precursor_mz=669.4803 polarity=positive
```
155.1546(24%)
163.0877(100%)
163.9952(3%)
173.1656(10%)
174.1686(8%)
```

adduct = [2M+H]+
neutral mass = 334.2369
formula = C18H30N4O2
fragments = 173.1656 C9H21N2O+, 163.0877 C9H11N2O+, 155.1546 C9H19N2+
groups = alcohol, tertiary amine, urea, pyridine, piperazine
smiles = Cc1cc(C)c(NC(=O)N2CCN(CC(C)(C)O)C(C)C2)c(C)n1
instrument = Bruker timsTOF Pro 2
collision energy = 60 eV
ccs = 281.2
